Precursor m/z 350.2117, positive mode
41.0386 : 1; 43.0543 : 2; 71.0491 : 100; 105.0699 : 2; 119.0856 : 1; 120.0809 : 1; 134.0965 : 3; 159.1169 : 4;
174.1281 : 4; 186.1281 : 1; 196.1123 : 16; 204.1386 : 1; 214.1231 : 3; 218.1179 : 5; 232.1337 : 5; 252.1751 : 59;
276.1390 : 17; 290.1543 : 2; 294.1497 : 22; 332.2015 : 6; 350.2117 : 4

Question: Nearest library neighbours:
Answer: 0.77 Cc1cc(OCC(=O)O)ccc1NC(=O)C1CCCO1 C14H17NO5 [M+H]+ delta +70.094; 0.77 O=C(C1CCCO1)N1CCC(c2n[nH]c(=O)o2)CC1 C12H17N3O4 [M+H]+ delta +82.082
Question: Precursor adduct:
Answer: [M+H]+
Question: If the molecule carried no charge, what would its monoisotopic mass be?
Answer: 349.2042
Question: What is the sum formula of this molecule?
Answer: C23H27NO2
Question: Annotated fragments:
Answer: 332.2015 C23H26NO+; 294.1497 C19H20NO2+; 276.1390 C19H18NO+; 252.1751 C18H22N+; 232.1337 C14H18NO2+; 218.1179 C13H16NO2+; 196.1123 C14H14N+; 71.0491 C4H7O+
Question: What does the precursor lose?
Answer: H2O (water) to 332.2015
Question: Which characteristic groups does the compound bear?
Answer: amide, benzene ring
Question: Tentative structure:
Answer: CC1(c2ccccc2)CC(C)(C)N(C(=O)C2CCCO2)c2ccccc21
Question: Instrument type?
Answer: Orbitrap ID-X
Question: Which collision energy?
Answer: NCE 30
